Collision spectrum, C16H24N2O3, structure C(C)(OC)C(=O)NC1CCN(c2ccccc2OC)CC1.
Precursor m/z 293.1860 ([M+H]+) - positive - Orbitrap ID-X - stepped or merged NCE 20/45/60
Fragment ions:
LARGE [>30%]: 136.075 [C8H10NO+] / 190.122 [C12H16NO+] / 293.186 [C16H25N2O3+]. MEDIUM [5-30%]: 55.054 [C4H7+] / 56.049 [C3H6N+] / 59.049 [C3H7O+] / 120.044 [C7H6NO+] / 121.052 [C7H7NO+] / 130.065 [C9H8N+] / 133.052 [C8H7NO+] / 134.060 [C8H8NO+] / 137.039 / 162.091 [C10H12NO+] / 170.117 [C9H16NO2+] / 174.091 [C11H12NO+].
